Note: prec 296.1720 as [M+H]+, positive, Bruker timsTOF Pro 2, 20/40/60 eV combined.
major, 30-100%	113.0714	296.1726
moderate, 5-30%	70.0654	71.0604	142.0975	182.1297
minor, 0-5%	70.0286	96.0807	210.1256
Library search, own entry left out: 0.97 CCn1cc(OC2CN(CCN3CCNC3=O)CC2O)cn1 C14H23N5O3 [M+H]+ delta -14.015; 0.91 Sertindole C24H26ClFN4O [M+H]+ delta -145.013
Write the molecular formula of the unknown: C13H21N5O3
What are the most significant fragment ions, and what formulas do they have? 182.1297 C9H16N3O+; 142.0975 C6H12N3O+; 113.0714 C5H9N2O+; 71.0604 C3H7N2+; 70.0654 C4H8N+
In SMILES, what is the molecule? Cn1cc(OC2CN(CCN3CCNC3=O)CC2O)cn1
